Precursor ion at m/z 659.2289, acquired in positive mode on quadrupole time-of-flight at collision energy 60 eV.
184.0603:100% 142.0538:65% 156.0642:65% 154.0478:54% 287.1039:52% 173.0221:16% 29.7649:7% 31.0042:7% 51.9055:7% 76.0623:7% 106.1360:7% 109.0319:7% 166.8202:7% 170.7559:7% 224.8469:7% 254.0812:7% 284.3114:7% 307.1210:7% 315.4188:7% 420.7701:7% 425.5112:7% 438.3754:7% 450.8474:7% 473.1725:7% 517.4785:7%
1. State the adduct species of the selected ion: [2M+H]+
2. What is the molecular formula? C13H14F3N5O2
3. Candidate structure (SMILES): CN(CC(O)C(F)(F)F)C(=O)Cn1nnc(-c2ccccc2)n1
